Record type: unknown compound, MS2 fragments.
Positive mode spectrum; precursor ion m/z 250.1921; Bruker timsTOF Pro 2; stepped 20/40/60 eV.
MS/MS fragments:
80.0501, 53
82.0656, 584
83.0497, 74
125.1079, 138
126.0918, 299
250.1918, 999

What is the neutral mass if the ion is [M+H]+? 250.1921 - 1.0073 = 249.1848 Da.
Mass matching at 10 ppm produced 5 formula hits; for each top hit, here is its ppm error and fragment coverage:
C11H24FN3O2 -1.7 ppm, 0%
C14H23N3O +2.9 ppm, 100%
C12H28NO2P -3.8 ppm, 0%
C7H20FN9 +9.0 ppm, 95%
Formula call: C14H23N3O | +2.9 ppm | RDBE 5
Fragment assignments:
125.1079 C7H13N2+, loss of C7H11NO
82.0656 C5H8N+, loss of C9H16N2O
Substructures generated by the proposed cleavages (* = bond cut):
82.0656 *C1CCNCC1
The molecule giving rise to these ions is C1CCC(c2noc(CC3CCNCC3)n2)CC1 (C14H23N3O).
